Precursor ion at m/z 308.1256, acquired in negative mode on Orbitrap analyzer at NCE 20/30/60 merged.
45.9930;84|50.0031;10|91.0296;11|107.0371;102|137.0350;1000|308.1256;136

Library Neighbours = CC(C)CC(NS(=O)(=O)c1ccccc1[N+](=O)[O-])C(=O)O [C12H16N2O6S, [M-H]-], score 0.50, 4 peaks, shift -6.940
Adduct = [M-H]-
Formula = C14H19N3O5
Smiles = O=C(CCN1CC(O)CC1CO)Nc1ccccc1[N+](=O)[O-]
